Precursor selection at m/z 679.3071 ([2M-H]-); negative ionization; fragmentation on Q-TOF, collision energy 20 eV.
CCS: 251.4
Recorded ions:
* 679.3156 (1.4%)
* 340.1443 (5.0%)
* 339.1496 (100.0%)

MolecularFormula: C15H24N4O3S. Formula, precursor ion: C30H47N8O6S2-.
